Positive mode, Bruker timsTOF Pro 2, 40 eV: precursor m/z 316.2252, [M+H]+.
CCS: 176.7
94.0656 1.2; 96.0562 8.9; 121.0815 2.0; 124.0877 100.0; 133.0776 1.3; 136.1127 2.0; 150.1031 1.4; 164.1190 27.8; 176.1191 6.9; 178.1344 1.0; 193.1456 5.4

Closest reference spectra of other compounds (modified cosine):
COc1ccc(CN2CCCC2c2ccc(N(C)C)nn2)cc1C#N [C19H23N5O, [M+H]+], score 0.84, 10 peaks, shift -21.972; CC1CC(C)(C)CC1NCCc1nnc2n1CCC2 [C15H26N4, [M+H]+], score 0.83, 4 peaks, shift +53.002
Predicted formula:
C16H25N7
Which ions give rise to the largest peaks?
193.1456 C10H17N4+, 176.1191 C10H14N3+, 164.1190 C9H14N3+, 124.0877 C6H10N3+, 96.0562 C4H6N3+
Structure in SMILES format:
CCn1nc(C)c(CN2CCCC2c2ccc(N(C)C)nn2)n1
